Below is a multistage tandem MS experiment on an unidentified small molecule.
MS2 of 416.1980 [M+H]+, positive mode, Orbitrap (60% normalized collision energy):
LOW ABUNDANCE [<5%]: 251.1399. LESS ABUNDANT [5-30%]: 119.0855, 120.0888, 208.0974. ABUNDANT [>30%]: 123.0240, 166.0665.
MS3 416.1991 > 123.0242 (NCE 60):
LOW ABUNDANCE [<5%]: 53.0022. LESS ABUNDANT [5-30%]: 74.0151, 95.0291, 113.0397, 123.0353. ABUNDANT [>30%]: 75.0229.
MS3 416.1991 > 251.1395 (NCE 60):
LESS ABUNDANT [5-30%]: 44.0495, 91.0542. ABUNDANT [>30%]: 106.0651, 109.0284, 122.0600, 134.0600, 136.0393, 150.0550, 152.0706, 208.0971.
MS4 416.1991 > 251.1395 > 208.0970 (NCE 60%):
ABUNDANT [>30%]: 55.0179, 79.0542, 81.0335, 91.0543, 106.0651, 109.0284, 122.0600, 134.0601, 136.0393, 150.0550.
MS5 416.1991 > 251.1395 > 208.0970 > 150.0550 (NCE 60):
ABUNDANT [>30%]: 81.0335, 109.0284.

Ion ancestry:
C22H27FN3O4+ -(C15H23N3O3)-> C7H4FO+
C22H27FN3O4+ -(C9H8FNO)-> C13H19N2O3+ -(C2H5N)-> C11H14NO3+ -(C3H6O)-> C8H8NO2+
So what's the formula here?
C22H26FN3O4
Class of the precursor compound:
Piperazines
Name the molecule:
Flesinoxan
2D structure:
O=C(NCCN1CCN(c2cccc3c2OCC(CO)O3)CC1)c1ccc(F)cc1
